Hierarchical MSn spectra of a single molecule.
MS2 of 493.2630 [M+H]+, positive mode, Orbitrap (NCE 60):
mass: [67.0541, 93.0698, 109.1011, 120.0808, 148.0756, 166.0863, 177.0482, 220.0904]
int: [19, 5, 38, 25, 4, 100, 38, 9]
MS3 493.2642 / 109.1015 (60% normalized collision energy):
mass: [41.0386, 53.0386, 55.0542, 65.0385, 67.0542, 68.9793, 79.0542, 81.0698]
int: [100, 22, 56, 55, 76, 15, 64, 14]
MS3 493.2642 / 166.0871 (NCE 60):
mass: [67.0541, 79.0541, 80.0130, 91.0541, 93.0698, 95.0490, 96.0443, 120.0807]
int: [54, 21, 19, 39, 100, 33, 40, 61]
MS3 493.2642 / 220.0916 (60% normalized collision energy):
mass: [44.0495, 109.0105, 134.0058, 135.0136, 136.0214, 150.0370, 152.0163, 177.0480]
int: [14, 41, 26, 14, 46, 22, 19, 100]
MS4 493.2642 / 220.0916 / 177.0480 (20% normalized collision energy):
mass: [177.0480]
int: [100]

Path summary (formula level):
C28H37N4O2S+, minus C20H24N4O2S gives C8H13+
C28H37N4O2S+, minus C19H25N3S gives C9H12NO2+
1. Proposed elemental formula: C28H36N4O2S
2. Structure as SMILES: O=C1C2C3CCC(C3)C2C(=O)N1CC1CCCCC1CN1CCN(c2nsc3ccccc23)CC1
3. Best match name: Lurasidone
